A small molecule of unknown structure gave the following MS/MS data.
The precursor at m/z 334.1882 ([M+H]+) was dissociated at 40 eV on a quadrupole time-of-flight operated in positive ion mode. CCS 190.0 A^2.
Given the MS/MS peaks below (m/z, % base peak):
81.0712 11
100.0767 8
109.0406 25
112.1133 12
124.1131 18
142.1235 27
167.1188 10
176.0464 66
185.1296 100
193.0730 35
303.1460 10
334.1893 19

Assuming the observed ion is [M+H]+, M is 334.1882 - 1.0073 = 333.1809 Da.
Of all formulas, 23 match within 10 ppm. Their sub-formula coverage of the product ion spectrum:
C16H23N5O3 +2.5 ppm, 100%
C11H24ClN9O +5.1 ppm, 100%
C11H21F2N9O -8.4 ppm, 86%
C14H22F3N5O +9.8 ppm, 100%
Parsimony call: C16H23N5O3 (+2.5 ppm, RDBE 8) beats C11H24ClN9O, which covers the fragments equally but needs more heteroatom kinds.
Consistent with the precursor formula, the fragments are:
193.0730 C8H9N4O2+, loss of C8H15NO
185.1296 C9H17N2O2+, loss of C7H7N3O
176.0464 C8H6N3O2+, loss of C8H18N2O
142.1235 C8H16NO+, loss of C8H8N4O2
124.1131 C8H14N+, loss of C8H10N4O3
112.1133 C7H14N+, loss of C9H10N4O3
81.0712 C6H9+, loss of C10H15N5O3
Substructure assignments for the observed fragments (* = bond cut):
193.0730 *NC(=O)c1cc(-c2ccn(C)n2)on1
185.1296 *C(=O)NC1(CCO)CCN(C)CC1
176.0464 *C(=O)c1cc(-c2ccn(C)n2)on1
142.1235 *C1(CCO)CCN(C)CC1
Pretty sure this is C1(CCO)(NC(=O)c2cc(-c3ccn(C)n3)on2)CCN(C)CC1 - formula checks out as C16H23N5O3.
